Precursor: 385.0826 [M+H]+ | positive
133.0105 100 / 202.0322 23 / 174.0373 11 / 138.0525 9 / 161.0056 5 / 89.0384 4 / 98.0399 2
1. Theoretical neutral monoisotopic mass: 384.0755
2. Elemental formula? C17H15F3N2O3S
3. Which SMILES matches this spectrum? c1(C)nc(-c2ccccc2)c(C(=O)N2CC(C(=O)O)C(C(F)(F)F)C2)s1
4. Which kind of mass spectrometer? Orbitrap ID-X
5. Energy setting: NCE 60
